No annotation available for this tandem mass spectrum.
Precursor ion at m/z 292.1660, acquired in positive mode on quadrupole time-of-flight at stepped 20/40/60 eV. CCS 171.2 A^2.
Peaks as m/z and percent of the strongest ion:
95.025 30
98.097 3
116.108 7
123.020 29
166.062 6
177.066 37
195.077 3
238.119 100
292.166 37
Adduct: [M+H]+. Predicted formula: C15H21N3O3. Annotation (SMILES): CC1COCCN(C(=O)c2cnc(OCC3CC3)cn2)C1.
